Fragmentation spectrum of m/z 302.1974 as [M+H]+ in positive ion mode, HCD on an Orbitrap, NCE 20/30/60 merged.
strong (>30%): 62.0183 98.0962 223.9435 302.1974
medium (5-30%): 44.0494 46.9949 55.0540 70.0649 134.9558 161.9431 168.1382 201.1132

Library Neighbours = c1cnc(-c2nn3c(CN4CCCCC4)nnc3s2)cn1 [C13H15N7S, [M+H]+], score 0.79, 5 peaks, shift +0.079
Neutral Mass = 301.1903
Formula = C16H23N5O
Fragments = 201.1132 C11H13N4+, 168.1382 C10H18NO+, 98.0962 C6H12N+, 70.0649 C4H8N+, 55.0540 C4H7+, 44.0494 C2H6N+
Smiles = c1cc2c(NC3CCN(CC4CCOC4)CC3)ncnn2c1
